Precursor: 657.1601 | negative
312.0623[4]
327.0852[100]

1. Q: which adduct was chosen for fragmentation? [M+Cl]-
2. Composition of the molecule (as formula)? C29H34O15
3. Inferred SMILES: o1cc(-c2ccc(OC)cc2)c(=O)c2c(OC3OC(CO)C(O)C(O)C3OC3OCC(O)C(O)C3O)cc(OC)c(OC)c12
4. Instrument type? Orbitrap ID-X
5. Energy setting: NCE 30
